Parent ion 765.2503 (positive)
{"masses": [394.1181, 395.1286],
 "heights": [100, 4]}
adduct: [2M+Na]+
neutral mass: 371.1304
formula: C19H21N3O3S
rdbe: 11
instrument: Bruker timsTOF Pro 2
collision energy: 20 eV
ccs: 279.5
